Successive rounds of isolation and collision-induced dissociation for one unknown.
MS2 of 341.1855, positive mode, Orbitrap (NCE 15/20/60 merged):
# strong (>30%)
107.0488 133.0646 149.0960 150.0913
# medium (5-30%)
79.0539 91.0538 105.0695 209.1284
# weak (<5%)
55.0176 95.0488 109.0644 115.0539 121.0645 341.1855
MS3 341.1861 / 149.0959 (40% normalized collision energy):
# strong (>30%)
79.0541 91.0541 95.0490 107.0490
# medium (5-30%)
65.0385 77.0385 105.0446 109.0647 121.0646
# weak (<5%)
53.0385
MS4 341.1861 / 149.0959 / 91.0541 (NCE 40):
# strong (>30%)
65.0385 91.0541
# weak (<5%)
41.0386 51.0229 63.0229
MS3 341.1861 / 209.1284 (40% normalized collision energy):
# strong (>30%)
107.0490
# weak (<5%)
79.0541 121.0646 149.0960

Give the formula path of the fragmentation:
C20H25N2O3+, minus C10H12N2O2 gives C10H13O+, minus C3H6O gives C7H7+
C20H25N2O3+, minus C9H8O gives C11H17N2O2+
1. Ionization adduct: [M+H]+
2. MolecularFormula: C20H24N2O3
3. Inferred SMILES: CC(C)Oc1ccccc1CNC(=O)NC1c2ccccc2CC1O
